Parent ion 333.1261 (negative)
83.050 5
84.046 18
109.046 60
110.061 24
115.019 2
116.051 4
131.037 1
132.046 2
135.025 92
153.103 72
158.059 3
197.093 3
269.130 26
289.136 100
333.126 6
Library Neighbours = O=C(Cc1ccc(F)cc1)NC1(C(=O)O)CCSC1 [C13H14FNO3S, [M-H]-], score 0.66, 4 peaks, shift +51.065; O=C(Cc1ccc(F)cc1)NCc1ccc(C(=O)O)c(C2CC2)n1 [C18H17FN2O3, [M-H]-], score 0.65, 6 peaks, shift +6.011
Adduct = [M-H]-
Candidate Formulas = C17H19FN2O4 (+1.5 ppm), C14H24Cl2N4O (+2.0 ppm), C20H18F4 (-3.3 ppm), C10H22N8OS2 (-7.3 ppm), C14H19N6O2P (+8.0 ppm); 62 CHNOPSFCl formulas within 10 ppm
Formula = C17H19FN2O4
Neutral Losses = CO2 (carbon dioxide) to 289.136
Rdbe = 9
Smiles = O=C(O)C1(C(=O)N2CCN(C(=O)Cc3ccccc3F)CC2)CC1
Instrument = Bruker timsTOF Pro 2
Collision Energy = 20/40/60 eV combined
Ccs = 182.7
